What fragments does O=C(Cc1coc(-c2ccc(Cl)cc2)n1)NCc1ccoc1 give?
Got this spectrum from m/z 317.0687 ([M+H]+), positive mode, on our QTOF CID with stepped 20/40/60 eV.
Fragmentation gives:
SMALL PEAKS [≤ 5 %]: m/z 102.047 138.995 192.021 [C10H7ClNO+] 220.017 [C11H7ClNO2+]
MID-SIZE PEAKS [5–30 %]: m/z 137.016 272.048 300.042 [C16H11ClNO3+] 317.069 [C16H14ClN2O3+]
BIG PEAKS [> 30 %]: m/z 81.034 [C5H5O+]
Ion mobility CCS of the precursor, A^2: 176.3
